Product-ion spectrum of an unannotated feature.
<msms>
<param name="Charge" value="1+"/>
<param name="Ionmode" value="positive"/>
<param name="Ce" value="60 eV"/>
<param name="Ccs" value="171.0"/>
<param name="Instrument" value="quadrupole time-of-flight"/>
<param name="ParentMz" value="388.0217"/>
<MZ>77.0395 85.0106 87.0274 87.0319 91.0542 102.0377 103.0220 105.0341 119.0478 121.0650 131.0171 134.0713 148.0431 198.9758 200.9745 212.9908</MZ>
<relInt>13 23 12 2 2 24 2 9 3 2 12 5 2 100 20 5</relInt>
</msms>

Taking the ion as [M+H]+, the neutral mass is 388.0217 - 1.0073 = 387.0144 Da.
The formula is C15H18BrNO4S (+1.1 ppm, RDBE 7).
Formulas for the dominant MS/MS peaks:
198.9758 C8H8BrO+, loss of C7H11NO3S
131.0171 C5H7O2S+, loss of C10H12BrNO2
102.0377 C4H8NS+, loss of C11H11BrO4
85.0106 C4H5S+, loss of C11H14BrNO4
77.0395 C6H5+, loss of C9H14BrNO4S; phenyl
Pretty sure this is COc1ccc(CCC(=O)NC2(C(=O)O)CCSC2)cc1Br - formula checks out as C15H18BrNO4S.
